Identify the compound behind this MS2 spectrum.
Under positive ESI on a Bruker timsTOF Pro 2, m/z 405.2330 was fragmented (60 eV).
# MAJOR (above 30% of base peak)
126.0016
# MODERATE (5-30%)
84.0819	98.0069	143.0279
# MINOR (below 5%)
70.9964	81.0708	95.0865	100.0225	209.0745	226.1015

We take [M+H]+, so the intact neutral weighs 405.2330 - 1.0073 = 404.2257 Da.
formula_candidates=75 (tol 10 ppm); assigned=C21H32N4O2S; error=+2.8 ppm; rdbe=8
The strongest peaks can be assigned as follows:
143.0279 C5H7N2OS+, loss of C16H26N2O
126.0016 C5H4NOS+, loss of C16H29N3O
98.0069 C4H4NS+, loss of C17H29N3O2
95.0865 C7H11+, loss of C14H22N4O2S
84.0819 C5H10N+, loss of C16H23N3O2S; tetrahydropyridinium (piperidine type)
81.0708 C6H9+, loss of C15H24N4O2S
The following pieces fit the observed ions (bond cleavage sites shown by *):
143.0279 *NC(=O)c1scnc1C
126.0016 *C(=O)c1scnc1C
98.0069 *c1scnc1C
84.0819 *C1CCN(*)CC1
The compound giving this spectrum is N-(decahydronaphthalen-2-yl)-4-(4-methyl-1,3-thiazole-5-amido)piperidine-1-carboxamide, C21H32N4O2S, SMILES Cc1ncsc1C(=O)NC1CCN(C(=O)NC2CCC3CCCCC3C2)CC1.
